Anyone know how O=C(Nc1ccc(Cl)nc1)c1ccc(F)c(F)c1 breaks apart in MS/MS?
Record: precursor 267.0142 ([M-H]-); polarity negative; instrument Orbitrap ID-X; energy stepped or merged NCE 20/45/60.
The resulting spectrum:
intense (30-100%) at m/z 113.0204 [C6H3F2-] 267.0132 [C12H6ClF2N2O-].
moderate (5-30%) at m/z 65.9981 93.0141 [C6H2F-] 117.0091 [C6HN2O-] 152.9857 [C6H2ClN2O-].
faint (0-5%) at m/z 41.9981 [CNO-] 127.0062 [C5H4ClN2-].
